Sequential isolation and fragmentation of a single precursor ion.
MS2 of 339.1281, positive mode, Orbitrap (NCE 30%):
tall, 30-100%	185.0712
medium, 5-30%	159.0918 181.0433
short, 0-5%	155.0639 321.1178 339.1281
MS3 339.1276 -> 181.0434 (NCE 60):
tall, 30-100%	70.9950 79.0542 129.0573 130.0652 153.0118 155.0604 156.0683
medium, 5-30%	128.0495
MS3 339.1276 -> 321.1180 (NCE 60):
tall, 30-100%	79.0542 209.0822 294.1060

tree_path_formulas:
C18H19N4OS+ -(C10H10N2)-> C8H9N2OS+
C18H19N4OS+ -(H2O)-> C18H17N4S+
Adduct	[M+H]+
Formula	C18H18N4OS
Smiles	O=C(Nc1nc2c(s1)CCCC2)c1cccn1Cc1ccncc1
